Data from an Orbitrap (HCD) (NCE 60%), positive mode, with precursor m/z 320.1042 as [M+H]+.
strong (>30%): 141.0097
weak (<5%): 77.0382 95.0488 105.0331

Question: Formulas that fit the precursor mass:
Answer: C17H18ClNO3 (-1.9 ppm), C9H20Cl2FN5O2 (-2.8 ppm), C18H13N3O3 (+3.9 ppm); 33 CHNOPSFCl formulas within 5 ppm
Question: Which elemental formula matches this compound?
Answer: C17H18ClNO3
Question: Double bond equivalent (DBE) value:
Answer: 9
Question: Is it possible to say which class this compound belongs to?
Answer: Benzenoids > Benzene and substituted derivatives > Benzoic acids and derivatives
Question: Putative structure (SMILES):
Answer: CCOc1ccc(CNCc2ccc(C(=O)O)cc2)cc1Cl
